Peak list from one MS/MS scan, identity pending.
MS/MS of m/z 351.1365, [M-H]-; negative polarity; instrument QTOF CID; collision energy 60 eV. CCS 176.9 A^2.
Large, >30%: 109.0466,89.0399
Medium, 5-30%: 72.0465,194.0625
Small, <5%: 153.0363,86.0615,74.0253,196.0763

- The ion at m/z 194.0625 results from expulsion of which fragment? C7H11NO3
- From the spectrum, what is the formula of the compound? C17H21FN2O5
- Canonical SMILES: O=C(O)CN(CC1CN(C(=O)c2cccc(F)c2C)CCO1)C(C)=O
